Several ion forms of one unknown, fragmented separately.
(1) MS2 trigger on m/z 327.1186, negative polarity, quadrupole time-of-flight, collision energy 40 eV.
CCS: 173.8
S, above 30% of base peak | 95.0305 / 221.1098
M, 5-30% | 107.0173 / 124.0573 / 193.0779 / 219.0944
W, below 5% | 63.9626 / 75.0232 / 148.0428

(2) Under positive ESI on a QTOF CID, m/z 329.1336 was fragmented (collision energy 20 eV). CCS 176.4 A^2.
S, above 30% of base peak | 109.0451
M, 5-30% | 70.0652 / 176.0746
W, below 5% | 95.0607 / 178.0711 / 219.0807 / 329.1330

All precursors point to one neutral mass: 328.1259 from 327.1186 as [M-H]-, 328.1263 from 329.1336 as [M+H]+.
Q: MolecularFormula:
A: C15H21FN2O3S
Q: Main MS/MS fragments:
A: from the [M+H]+ precursor, 176.0746 C7H14NO2S+, 109.0451 C7H6F+, 95.0607 C5H7N2+, 70.0652 C4H8N+
Q: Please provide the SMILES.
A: CCCS(=O)(=O)N1CCCC1C(=O)NCc1ccc(F)cc1
Q: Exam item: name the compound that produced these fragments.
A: N-[(4-fluorophenyl)methyl]-1-(propane-1-sulfonyl)pyrrolidine-2-carboxamide
